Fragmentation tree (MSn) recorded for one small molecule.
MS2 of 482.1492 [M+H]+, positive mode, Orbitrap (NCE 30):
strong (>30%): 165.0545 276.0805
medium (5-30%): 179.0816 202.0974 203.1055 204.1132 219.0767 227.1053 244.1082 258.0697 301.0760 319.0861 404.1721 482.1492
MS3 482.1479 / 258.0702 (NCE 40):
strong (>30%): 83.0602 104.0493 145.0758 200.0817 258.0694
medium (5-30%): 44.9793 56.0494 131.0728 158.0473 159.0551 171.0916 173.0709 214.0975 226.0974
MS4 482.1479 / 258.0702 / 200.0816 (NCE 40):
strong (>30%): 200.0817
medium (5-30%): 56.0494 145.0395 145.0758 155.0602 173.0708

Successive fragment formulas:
C23H24N5O5S+, minus C10H12N2O4 gives C13H12N3OS+, minus C2H2S gives C11H10N3O+
1. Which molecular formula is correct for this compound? C23H23N5O5S
2. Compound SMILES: COc1ccc(-c2nnc(SCC(=O)Nc3c(C)n(C)n(-c4ccccc4)c3=O)o2)cc1OC
